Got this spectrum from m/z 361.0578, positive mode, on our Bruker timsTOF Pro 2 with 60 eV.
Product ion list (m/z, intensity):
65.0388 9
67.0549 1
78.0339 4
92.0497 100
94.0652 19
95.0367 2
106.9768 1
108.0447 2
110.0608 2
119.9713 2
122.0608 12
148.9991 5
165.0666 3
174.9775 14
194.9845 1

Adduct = [M+H]+
Neutral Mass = 360.0504
Formula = C13H11F3N4O3S
Smiles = C(NC(=O)C(=O)Nc1nc(C(F)(F)F)cs1)c1cccnc1OC
